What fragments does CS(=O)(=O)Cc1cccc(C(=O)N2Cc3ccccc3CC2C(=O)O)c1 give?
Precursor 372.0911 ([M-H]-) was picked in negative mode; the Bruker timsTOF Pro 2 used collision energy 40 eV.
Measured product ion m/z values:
[m_z:264.140; intensity:100 / m_z:78.985; intensity:93 / m_z:160.077; intensity:23 / m_z:132.081; intensity:23 / m_z:158.061; intensity:21 / m_z:105.070; intensity:20 / m_z:130.066; intensity:15 / m_z:63.961; intensity:11 / m_z:147.069; intensity:9 / m_z:148.076; intensity:3 / m_z:236.143; intensity:2]
CCS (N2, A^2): 239.7
